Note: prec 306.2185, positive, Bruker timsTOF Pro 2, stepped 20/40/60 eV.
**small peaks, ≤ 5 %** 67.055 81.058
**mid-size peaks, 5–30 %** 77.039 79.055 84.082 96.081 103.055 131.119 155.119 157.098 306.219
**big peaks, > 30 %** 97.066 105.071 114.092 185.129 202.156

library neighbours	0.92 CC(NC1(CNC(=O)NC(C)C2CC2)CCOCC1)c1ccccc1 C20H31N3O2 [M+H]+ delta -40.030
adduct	[M+H]+
formula	C17H27N3O2
precursor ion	C17H28N3O2+
fragments	202.156 C9H20N3O2+; 185.129 C9H17N2O2+; 114.092 C6H12NO+; 105.071 C8H9+; 97.066 C6H9O+
diagnostic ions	77.039 = phenyl
smiles	CCNC(=O)NCC1(NC(C)c2ccccc2)CCOCC1
